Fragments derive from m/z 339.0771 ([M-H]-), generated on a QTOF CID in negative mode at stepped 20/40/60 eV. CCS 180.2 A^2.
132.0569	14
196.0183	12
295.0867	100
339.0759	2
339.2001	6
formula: C13H16N4O5S
groups: carboxylic acid; sulfonamide; pyridine; morpholine; pyrazole
smiles: Cn1ncc2cc(S(=O)(=O)N3CCOCC3CC(=O)O)cnc21
name: 2-[4-({1-methyl-1H-pyrazolo[3,4-b]pyridin-5-yl}sulfonyl)morpholin-3-yl]acetic acid
